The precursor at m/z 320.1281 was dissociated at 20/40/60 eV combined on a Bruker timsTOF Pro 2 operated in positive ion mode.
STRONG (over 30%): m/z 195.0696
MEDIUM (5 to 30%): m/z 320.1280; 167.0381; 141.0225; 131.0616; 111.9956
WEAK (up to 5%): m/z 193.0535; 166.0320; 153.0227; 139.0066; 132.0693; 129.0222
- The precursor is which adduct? [M+H]+
- Formula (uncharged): C15H18ClN5O
- What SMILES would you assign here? CNC(=O)c1ccn(C2CCCN(c3ccc(Cl)cn3)C2)n1
